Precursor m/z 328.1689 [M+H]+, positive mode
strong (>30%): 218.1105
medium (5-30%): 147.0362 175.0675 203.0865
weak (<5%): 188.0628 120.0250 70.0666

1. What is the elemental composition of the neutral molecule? C16H18FN7
2. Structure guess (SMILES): N#Cc1ccc(N2CCN(Cc3nnnn3C3CC3)CC2)c(F)c1
3. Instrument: Bruker timsTOF Pro 2
4. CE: 20/40/60 eV combined
5. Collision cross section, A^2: 179.5
